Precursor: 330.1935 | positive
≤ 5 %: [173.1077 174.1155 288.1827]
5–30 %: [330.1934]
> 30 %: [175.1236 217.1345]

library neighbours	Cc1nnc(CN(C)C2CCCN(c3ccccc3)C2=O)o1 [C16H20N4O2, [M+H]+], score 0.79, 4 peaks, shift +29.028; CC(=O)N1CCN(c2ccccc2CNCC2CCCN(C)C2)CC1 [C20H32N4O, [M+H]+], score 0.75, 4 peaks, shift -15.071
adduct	[M+H]+
candidate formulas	C14H24FN5O3 (-0.3 ppm), C16H28ClN3O2 (-2.4 ppm), C17H23N5O2 (+3.2 ppm), C12H24ClN9 (+5.8 ppm), C12H21F2N9 (-7.8 ppm); 25 CHNOPSFCl formulas within 10 ppm
formula	C17H23N5O2
fragments	217.1345 C13H17N2O+; 175.1236 C11H15N2+
rdbe	9
smiles	N1(Cc2nc(N(C)C)no2)CC(C)CN(C(C)=O)c2ccccc21
instrument	Bruker timsTOF Pro 2
collision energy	20 eV
ccs	171.9
